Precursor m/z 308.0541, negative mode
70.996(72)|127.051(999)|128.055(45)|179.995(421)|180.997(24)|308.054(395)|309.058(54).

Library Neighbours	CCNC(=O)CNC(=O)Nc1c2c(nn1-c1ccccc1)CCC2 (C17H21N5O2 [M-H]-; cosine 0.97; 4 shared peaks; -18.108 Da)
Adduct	[M-H]-
Candidate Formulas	C21H11NS (+0.5 ppm), C13H15N3O2S2 (+2.6 ppm), C12H11F4NO4 (-3.4 ppm), C10H14ClF2N5S (-4.1 ppm), C9H15ClF3NO5 (+7.4 ppm); 66 CHNOPSFCl formulas within 10 ppm
Formula	C13H15N3O2S2
Fragments	179.995 C8H6NS2-, 127.051 C5H7N2O2-
Rdbe	8
Smiles	Cc1nc(-c2ccsc2)sc1C(=O)NC(C)(C)C(N)=O
Instrument	Bruker timsTOF Pro 2
Collision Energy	20 eV
Ccs	174.9
